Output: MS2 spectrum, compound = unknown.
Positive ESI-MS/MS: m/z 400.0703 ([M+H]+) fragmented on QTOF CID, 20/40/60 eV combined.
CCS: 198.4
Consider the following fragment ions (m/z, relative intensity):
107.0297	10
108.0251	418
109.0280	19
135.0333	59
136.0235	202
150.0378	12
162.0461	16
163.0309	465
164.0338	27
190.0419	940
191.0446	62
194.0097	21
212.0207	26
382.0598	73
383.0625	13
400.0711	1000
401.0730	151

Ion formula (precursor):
C18H15FN5OS2+
Name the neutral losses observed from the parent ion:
H2O (water) to 382.0598
Formula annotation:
C18H14FN5OS2
Predicted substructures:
amide, benzene ring, thiophene, thiazole, aryl fluoride
Candidate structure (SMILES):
Cc1ccc(-c2nc(NC(=O)c3ccc(-n4cncn4)c(F)c3)sc2C)s1
What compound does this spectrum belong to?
3-fluoro-N-[5-methyl-4-(5-methylthiophen-2-yl)-1,3-thiazol-2-yl]-4-(1H-1,2,4-triazol-1-yl)benzamide
